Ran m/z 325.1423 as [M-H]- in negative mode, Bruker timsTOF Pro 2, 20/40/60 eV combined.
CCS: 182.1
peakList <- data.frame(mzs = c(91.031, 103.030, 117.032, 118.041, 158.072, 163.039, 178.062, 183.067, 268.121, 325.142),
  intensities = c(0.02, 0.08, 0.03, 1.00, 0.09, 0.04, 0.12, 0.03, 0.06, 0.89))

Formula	C16H18N6O2
Groups	aniline nitrogen; nitrile; pyridine; pyrrolidine; pyrimidine
Smiles	Cn1c(N2CCC(Nc3ccnc(C#N)c3)C2)cc(=O)n(C)c1=O
